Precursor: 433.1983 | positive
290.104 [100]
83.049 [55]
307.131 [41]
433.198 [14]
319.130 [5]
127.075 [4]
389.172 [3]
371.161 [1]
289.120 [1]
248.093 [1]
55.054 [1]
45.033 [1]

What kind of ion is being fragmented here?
[M+H]+
Formulas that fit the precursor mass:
C23H24N6O3 (+0.1 ppm), C18H33ClF3N2O2P (-2.3 ppm), C15H28F4N6O2S (-4.7 ppm); 79 CHNOPSFCl formulas within 5 ppm
Elemental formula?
C23H24N6O3
Annotation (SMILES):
O=C(CCc1nnc2c3cc(-c4ccccc4)nn3ccn12)N1CCC2(CC1)OCCO2
Instrument:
Orbitrap ID-X
Which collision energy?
NCE 30
